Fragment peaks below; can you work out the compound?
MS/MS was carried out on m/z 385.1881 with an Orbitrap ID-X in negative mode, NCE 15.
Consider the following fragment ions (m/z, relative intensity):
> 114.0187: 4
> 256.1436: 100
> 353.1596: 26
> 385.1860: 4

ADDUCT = [M-H]-
FORMULA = C20H26N4O4
SMILES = COC(=O)C(C)NC(=O)N1CCN(C(=O)CCc2c[nH]c3ccccc23)CC1
